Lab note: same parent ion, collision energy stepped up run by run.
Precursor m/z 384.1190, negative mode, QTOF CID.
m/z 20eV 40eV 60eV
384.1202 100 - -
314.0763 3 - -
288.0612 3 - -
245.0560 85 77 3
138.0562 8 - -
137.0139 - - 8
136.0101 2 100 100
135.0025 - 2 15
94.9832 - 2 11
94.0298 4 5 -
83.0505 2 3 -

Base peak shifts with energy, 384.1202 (C20H19FN3O2S-) first, then 136.0101 (C6H4N2S-) at the top of the ramp.
What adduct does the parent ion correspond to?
[M-H]-
Determine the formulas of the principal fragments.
245.0560 C13H10FN2S-; 136.0101 C6H4N2S-; 135.0025 C6H3N2S-
Q: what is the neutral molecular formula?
C20H20FN3O2S
Translate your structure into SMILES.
Cc1nn(Cc2ccc(F)cc2)c2sc(C(=O)NC3CC34CC(O)C4)cc12
